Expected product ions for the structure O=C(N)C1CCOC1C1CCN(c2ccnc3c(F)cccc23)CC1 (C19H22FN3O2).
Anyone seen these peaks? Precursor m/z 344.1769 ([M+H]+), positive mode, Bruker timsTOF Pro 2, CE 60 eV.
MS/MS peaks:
strong (>30%): 175.0671 [C10H8FN2+]
medium (5-30%): 128.0497 [C9H6N+] 147.0481 [C9H6FN+] 148.0558 [C9H7FN+] 155.0607 [C10H7N2+] 161.0638 163.0669 [C9H8FN2+] 174.0620 187.0668 [C11H8FN2+] 189.0823 [C11H10FN2+] 201.0831 [C12H10FN2+] 229.1140 [C14H14FN2+] 259.1238 [C15H16FN2O+]
weak (<5%): 69.0337 [C4H5O+] 77.0387 [C6H5+] 79.0543 [C6H7+] 91.0545 [C7H7+] 215.0977 [C13H12FN2+] 344.1772 [C19H23FN3O2+]
